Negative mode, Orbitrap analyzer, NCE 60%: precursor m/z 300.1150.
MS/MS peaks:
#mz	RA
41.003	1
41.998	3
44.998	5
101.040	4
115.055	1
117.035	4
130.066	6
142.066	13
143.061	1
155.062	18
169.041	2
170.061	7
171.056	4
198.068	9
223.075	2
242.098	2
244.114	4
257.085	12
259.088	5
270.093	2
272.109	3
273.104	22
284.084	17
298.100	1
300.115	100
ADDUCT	[M-H]-
NEUTRAL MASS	301.1215
PRECURSOR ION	C19H14N3O-
FRAGMENTS	284.084 C18H10N3O-; 41.998 CNO-
DIAGNOSTIC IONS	41.998 = cyanate
FORMULA	C19H15N3O
RDBE	14
GROUPS	benzene ring; pyrazole; pyrimidine
SMILES	Cc1[nH]n2c(=O)cc(-c3ccccc3)nc2c1-c1ccccc1
